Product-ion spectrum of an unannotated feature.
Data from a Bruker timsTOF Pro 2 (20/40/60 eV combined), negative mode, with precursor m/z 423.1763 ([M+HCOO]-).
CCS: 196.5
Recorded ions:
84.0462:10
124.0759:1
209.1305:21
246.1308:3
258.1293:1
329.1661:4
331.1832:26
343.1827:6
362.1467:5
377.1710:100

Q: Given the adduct [M+HCOO]-, what is the neutral mass? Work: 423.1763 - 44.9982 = 378.1781 Da.
formula_candidates=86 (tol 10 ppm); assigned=C20H27FN2O2S; error=+1.0 ppm; rdbe=8
Product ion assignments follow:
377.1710 C20H26FN2O2S-, loss of formic acid from the adduct (CH2O2)
331.1832 C19H24FN2O2-, loss of C2H4O2S
329.1661 C19H22FN2O2-, loss of C2H6O2S
84.0462 C4H6NO-, loss of C17H22FNO3S
Which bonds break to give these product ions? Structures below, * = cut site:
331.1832 *Cc1cc(F)ccc1CNC(=O)C1CCCCC1N1CCCC1=O
329.1661 *Cc1cc(F)ccc1CNC(=O)C1CCCCC1N1CCCC1=O
84.0462 *N1CCCC1=O
We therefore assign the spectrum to C1CCC(=O)N1C1CCCCC1C(=O)NCc1ccc(F)cc1CSC, a compound of formula C20H27FN2O2S.
